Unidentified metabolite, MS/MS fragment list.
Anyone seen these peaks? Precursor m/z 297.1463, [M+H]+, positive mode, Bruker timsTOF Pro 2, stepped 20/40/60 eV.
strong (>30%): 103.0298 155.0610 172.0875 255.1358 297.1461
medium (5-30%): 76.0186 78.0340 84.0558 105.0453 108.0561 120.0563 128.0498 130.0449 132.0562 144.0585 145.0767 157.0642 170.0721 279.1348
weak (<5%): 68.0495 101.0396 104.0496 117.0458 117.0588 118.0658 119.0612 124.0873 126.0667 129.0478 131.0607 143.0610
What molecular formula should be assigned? C15H16N6O. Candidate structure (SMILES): CC(=O)Nc1ccn(C2CCN(c3ncccc3C#N)C2)n1.
